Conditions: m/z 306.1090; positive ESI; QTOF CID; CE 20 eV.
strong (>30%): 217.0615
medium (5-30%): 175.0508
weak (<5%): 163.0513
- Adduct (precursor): [M+H]+
- Molecule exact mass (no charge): 305.1012
- Composition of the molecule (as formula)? C14H15N3O5
- Give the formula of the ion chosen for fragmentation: C14H16N3O5+
- Identify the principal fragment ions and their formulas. 217.0615 C11H9N2O3+, 175.0508 C9H7N2O2+, 163.0513 C8H7N2O2+
- What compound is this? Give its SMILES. C(C)(OC(=O)CCn1c(=O)[nH]c(=O)c2ccccc21)C(N)=O
